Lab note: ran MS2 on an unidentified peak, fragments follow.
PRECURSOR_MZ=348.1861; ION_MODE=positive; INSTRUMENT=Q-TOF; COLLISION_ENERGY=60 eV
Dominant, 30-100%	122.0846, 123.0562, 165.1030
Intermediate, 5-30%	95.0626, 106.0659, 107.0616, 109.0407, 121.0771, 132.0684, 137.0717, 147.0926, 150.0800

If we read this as [M+H]+, the neutral should be 348.1861 - 1.0073 = 347.1788 Da.
Formula: C17H25N5OS, +2.4 ppm, RDBE 8 (one of 34 candidates at 10 ppm).
Explained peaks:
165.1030 C9H13N2O+, loss of C8H13N3S
147.0926 C9H11N2+, loss of C8H15N3OS
132.0684 C8H8N2+, loss of C9H18N3OS
122.0846 C7H10N2+, loss of C10H16N3OS
121.0771 C7H9N2+, loss of C10H17N3OS
109.0407 C5H5N2O+, loss of C12H21N3S
106.0659 C7H8N+, loss of C10H18N4OS
For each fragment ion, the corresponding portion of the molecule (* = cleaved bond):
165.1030 *C(=O)c1cn(C)nc1C(C)(C)C
109.0407 *C(=O)c1cn(C)nc1*
The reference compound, Cc1csc(N2CCN(C(=O)c3cn(C)nc3C(C)(C)C)CC2)n1, has the formula C17H25N5OS.
